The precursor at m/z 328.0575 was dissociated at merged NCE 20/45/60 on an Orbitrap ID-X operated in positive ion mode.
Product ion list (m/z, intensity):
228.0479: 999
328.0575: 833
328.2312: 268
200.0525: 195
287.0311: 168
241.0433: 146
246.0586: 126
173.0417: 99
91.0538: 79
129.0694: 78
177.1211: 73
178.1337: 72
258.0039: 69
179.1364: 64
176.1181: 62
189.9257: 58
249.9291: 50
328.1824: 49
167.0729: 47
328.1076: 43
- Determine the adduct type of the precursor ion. [M+H]+
- How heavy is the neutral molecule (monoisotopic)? 327.0500
- Which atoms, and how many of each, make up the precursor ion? C16H14N3OS2+
- Fragmentation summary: 287.0311 C14H11N2OS2+; 258.0039 C13H8NOS2+; 241.0433 C13H9N2OS+; 91.0538 C7H7+
- What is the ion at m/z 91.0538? C7H7+
- List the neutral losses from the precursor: C2H3N (acetonitrile) to 287.0311
- Anyone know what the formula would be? C16H13N3OS2
- What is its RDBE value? 12
- Contained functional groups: thioether, benzene ring, thiophene, pyrimidine
- Canonical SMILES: CC1=Nn2c(nc3cc(-c4ccc(C)cc4)sc3c2=O)SC1
